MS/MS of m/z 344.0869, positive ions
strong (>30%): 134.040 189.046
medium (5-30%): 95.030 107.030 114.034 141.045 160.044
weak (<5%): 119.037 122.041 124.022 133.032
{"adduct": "[M+H]+", "neutral_mass": "343.0791", "formula": "C17H14FN3O2S", "fragments": "189.046 C10H6FN2O+, 95.030 C6H4F+", "smiles": "CS(=O)c1ccc(NC(=O)c2ccn(-c3ccccc3F)n2)cc1", "instrument": "Bruker timsTOF Pro 2", "collision_energy": "60 eV", "ccs": "186.8"}
